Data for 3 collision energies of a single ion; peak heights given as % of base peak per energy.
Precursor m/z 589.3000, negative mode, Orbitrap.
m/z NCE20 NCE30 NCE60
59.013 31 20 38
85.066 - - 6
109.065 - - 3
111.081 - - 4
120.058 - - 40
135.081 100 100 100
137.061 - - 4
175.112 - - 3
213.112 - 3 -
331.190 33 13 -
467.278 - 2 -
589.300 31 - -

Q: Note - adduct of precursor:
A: [M-H]-
Q: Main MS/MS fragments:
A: 331.190 C20H27O4-, 135.081 C9H11O-, 120.058 C8H8O-, 59.013 C2H3O2-
Q: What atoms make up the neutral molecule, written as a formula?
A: C32H46O10
Q: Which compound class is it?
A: Prenol lipids / Triterpenoids
Q: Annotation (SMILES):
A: CC(=O)OC(C)(C)C=CC(=O)C(C)(O)C1C(O)CC2(C)C3CC=C(C(C)(C)C(=O)O)C(CC(=O)O)C3(C)C(=O)CC12C
